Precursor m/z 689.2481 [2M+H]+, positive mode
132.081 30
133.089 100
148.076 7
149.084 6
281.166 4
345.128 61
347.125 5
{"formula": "C18H20N2O3S", "precursor_ion": "C36H41N4O6S2+", "fragments": "148.076 C9H10NO+, 133.089 C9H11N+, 132.081 C9H10N+", "smiles": "O=S(=O)(Nc1ccc2c(c1)CCC2)c1ccc(C)c(NC(C)=O)c1", "instrument": "Bruker timsTOF Pro 2", "collision_energy": "stepped 20/40/60 eV", "ccs": "251.6"}
